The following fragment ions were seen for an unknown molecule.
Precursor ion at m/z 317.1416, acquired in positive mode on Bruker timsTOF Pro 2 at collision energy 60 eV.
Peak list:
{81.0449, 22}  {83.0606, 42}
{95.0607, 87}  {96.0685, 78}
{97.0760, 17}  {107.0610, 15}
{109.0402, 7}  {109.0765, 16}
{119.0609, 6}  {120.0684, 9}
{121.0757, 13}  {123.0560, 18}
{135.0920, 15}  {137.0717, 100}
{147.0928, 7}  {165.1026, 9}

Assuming [M+H]+, subtracting the adduct gives 317.1416 - 1.0073 = 316.1343 Da for the neutral.
Mass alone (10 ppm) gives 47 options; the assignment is C16H17FN4O2, error +2.4 ppm, RDBE 10.
Which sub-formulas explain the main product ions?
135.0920 C8H11N2+, loss of C8H7FN2O2
121.0757 C7H9N2+, loss of C9H9FN2O2
120.0684 C7H8N2+, loss of C9H10FN2O2
109.0765 C6H9N2+, loss of C10H9FN2O2
97.0760 C5H9N2+, loss of C11H9FN2O2
96.0685 C5H8N2+, loss of C11H10FN2O2
95.0607 C5H7N2+, loss of C11H11FN2O2
83.0606 C4H7N2+, loss of C12H11FN2O2
81.0449 C4H5N2+, loss of C12H13FN2O2
Hence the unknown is Cn1ccnc1C1OCCCC1Nc1nc2cc(F)ccc2o1, corresponding to C16H17FN4O2.
